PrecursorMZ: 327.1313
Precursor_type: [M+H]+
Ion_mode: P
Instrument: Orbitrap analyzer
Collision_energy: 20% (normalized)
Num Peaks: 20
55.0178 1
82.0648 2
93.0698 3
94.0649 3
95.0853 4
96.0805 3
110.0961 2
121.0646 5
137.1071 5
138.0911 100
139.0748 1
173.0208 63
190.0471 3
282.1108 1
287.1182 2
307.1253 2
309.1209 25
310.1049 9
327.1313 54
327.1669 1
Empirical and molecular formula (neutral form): C16H17F3N2O2. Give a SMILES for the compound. O=C1CCC(NC(=O)c2cccc(C(F)F)c2F)C2(CCC2)N1. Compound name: 3-(difluoromethyl)-2-fluoro-N-{6-oxo-5-azaspiro[3.5]nonan-9-yl}benzamide.
